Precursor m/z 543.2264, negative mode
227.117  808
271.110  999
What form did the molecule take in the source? [2M-H]-
Neutral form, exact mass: 272.1161
Elemental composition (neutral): C15H16N2O3
Predicted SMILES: C1(C(=O)O)CCCN(C(=O)c2ccc3[nH]ccc3c2)C1
MS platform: Bruker timsTOF Pro 2
Which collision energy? 40 eV
Collision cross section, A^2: 223.2
